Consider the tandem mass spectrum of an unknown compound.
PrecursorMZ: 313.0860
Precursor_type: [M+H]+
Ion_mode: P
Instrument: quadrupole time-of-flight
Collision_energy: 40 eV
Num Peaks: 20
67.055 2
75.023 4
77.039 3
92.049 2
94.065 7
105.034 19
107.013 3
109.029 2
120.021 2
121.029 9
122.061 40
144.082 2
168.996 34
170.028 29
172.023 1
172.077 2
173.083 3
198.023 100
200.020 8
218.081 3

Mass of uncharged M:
312.0780
Parent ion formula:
C13H17N2O5S+
Which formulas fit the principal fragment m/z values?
198.023 C8H8NO3S+; 170.028 C7H8NO2S+; 168.996 C7H5O3S+
Identify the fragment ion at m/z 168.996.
C7H5O3S+
Loss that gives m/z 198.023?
C5H9NO2
Signature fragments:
105.034 = benzoyl, 77.039 = phenyl
Deduce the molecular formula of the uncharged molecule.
C13H16N2O5S
How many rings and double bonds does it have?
7
Moieties:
carboxylic acid; amide; sulfonamide; benzene ring; pyrrolidine
Report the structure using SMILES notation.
CNS(=O)(=O)c1cccc(C(=O)N2CCC(C(=O)O)C2)c1
